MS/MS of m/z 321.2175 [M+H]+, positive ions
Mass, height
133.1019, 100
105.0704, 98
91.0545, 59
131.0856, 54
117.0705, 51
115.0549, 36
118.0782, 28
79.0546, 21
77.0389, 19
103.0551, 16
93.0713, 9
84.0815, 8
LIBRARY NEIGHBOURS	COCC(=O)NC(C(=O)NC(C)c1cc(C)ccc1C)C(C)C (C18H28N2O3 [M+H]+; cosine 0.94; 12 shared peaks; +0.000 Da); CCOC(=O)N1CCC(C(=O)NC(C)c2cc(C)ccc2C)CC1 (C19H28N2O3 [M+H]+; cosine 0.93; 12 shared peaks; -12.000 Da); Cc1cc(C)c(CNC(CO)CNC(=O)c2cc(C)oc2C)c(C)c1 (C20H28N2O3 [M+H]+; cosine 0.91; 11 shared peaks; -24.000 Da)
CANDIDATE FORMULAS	C18H28N2O3 (+0.7 ppm), C11H28N8OS (-1.4 ppm), C15H29FN2O4 (-2.8 ppm), C17H33ClO3 (-5.0 ppm), C18H28F4 (-7.8 ppm); 15 CHNOPSFCl formulas within 10 ppm
FORMULA	C18H28N2O3
FRAGMENTS	133.1019 C10H13+; 131.0856 C10H11+; 118.0782 C9H10+; 117.0705 C9H9+; 115.0549 C9H7+; 105.0704 C8H9+; 91.0545 C7H7+; 77.0389 C6H5+
DIAGNOSTIC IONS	91.0545 = benzyl/tropylium; 77.0389 = phenyl
SMILES	COCC(=O)NC(C(=O)NC(C)c1cccc(C)c1C)C(C)C
INSTRUMENT	Bruker timsTOF Pro 2
COLLISION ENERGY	60 eV
CCS	181.9
